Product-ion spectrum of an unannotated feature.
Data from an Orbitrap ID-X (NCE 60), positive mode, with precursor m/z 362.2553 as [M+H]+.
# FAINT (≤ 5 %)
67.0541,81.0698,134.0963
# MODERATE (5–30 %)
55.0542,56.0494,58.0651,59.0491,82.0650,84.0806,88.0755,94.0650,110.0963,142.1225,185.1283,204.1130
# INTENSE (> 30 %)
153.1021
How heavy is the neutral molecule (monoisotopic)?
361.2478
Which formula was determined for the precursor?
C19H32N5O2+
Which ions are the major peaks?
153.1021 C8H13N2O+, 142.1225 C8H16NO+, 110.0963 C7H12N+
Which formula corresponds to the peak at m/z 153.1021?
C8H13N2O+
What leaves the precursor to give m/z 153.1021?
C11H19N3O
Which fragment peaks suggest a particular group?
84.0806 = tetrahydropyridinium (piperidine type)
What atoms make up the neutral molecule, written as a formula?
C19H31N5O2
Number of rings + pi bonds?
7
Does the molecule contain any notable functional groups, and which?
methoxy; tertiary amine; urea; piperidine; pyrimidine
Elucidated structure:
c12nc(C(C)C)ncc1CCN(C(=O)NC1CCN(CCOC)CC1)C2
